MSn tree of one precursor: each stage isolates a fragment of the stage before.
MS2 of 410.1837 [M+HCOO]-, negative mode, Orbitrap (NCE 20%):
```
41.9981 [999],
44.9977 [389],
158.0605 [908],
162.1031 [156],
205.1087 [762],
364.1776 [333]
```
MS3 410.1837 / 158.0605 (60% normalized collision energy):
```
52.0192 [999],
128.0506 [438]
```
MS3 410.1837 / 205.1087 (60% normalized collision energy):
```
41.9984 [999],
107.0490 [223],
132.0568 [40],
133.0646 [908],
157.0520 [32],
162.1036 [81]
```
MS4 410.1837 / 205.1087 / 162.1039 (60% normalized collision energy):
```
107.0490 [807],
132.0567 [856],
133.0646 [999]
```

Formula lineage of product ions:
C21H24N5O4-, minus C11H16N4O3 gives C10H8NO-
C21H24N5O4-, minus C11H11NO3 gives C10H13N4O-, minus CHNO gives C9H12N3-
formula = C20H23N5O2
smiles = O=C(Nc1ccc(N2CCCC2)nc1)NC1CC(=O)N(c2ccccc2)C1
name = 3-(5-oxo-1-phenylpyrrolidin-3-yl)-1-[6-(pyrrolidin-1-yl)pyridin-3-yl]urea
